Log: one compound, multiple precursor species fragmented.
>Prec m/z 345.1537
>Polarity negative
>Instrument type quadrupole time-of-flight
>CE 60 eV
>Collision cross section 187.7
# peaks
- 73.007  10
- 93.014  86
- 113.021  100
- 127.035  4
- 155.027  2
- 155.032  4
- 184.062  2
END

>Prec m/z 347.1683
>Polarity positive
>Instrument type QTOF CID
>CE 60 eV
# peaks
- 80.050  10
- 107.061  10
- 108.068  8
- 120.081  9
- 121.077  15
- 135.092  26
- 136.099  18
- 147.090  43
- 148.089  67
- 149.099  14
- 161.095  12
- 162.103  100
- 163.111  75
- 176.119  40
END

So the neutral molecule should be 346.1610 from 345.1537 as [M-H]-; 346.1610 from 347.1683 as [M+H]+.
- Formula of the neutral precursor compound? C18H20F2N4O
- Annotated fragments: from the [M-H]- precursor, 155.032 C8H5F2O-; 127.035 C7H5F2-; 113.021 C6H3F2-; 93.014 C6H2F-; 73.007 C6H-
- Exam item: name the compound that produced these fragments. N-[(3,5-difluorophenyl)methyl]-2-{2-ethyl-5H,6H,7H,8H-pyrido[3,4-d]pyrimidin-7-yl}acetamide
- Structural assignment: CCc1ncc2c(n1)CN(CC(=O)NCc1cc(F)cc(F)c1)CC2
